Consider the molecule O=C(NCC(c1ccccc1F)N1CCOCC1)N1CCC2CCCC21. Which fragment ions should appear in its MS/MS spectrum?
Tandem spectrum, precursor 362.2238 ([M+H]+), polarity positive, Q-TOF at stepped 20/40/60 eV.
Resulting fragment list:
- intense: 95.086 [C7H11+]	138.092 [C8H12NO+]	275.156 [C16H20FN2O+]	362.224 [C20H29FN3O2+]
- moderate: 67.054 [C5H7+]	81.070 [C6H9+]	88.076 [C4H10NO+]	93.070 [C7H9+]	109.065 [C7H9O+]	112.112 [C7H14N+]	146.041 [C9H5FN+]	164.051 [C9H7FNO+]	251.119 [C13H16FN2O2+]
- faint: 77.039 [C6H5+]	91.054 [C7H7+]	110.097 [C7H12N+]
Ion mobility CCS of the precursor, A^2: 187.4
